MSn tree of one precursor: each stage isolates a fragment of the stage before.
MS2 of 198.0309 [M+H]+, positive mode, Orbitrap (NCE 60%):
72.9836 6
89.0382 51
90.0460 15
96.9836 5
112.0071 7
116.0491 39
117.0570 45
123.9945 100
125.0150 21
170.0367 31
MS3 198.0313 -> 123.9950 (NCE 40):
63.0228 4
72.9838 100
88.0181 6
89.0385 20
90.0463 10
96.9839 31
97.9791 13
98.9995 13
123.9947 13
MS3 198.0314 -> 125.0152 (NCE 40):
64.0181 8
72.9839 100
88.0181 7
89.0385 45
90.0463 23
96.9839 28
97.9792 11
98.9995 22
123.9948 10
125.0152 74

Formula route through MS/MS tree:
C9H9ClNO2+ -(C3H6O2)-> C6H3ClN+
{"formula": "C9H8ClNO2", "smiles": "O=C(O)c1cc(C2CC2)c(Cl)cn1"}
